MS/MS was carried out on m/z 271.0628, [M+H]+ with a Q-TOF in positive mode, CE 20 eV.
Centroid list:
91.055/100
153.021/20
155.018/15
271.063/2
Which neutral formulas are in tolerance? C10H16F2O2S2 (-1.7 ppm), C15H11ClN2O (-1.7 ppm), C13H10N4OS (-7.4 ppm), C14H16Cl2O (-8.5 ppm); 33 CHNOPSFCl formulas within 10 ppm. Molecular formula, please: C15H11ClN2O. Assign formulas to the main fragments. 153.021 C7H6ClN2+; 91.055 C7H7+. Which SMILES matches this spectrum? c1cccc(Cc2nc(-c3ccc(Cl)cc3)no2)c1.
